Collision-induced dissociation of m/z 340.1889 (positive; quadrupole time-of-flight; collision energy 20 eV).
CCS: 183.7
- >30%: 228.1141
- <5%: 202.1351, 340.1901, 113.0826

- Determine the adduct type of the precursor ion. [M+H]+
- Neutral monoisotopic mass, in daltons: 339.1808
- Candidate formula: C17H21N7O
- Main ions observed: 228.1141 C13H14N3O+, 202.1351 C12H16N3+
- Structural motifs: urea; benzene ring; pyrazole
- Elucidated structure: Cc1cc(C)cc(-n2nc(C)cc2NC(=O)NC(C)c2nc[nH]n2)c1
- Compound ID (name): 3-[1-(3,5-dimethylphenyl)-3-methyl-1H-pyrazol-5-yl]-1-[1-(1H-1,2,4-triazol-3-yl)ethyl]urea
